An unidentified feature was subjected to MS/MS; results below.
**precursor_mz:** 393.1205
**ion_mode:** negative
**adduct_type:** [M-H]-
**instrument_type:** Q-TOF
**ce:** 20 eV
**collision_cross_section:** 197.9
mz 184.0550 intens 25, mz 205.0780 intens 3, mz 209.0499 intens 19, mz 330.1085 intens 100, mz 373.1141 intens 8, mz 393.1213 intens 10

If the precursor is [M-H]-, then M = 393.1205 + 1.0073 = 394.1278 Da.
Taking C18H20F2N4O2S from the 161 candidates at 10 ppm (+0.7 ppm error, RDBE 10).
Identify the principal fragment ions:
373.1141 C18H18FN4O2S-, loss of hydrogen fluoride (FH)
330.1085 C17H17FN3OS-, loss of CH2FNO
209.0499 C8H9N4OS-, loss of C10H10F2O
205.0780 C11H10FN2O-, loss of C7H9FN2OS
184.0550 C7H10N3OS-, loss of C11H9F2NO
Best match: O=C(Nc1nnc(C2CCOCC2)s1)NC1(c2c(F)cccc2F)CCC1 [C18H20F2N4O2S]
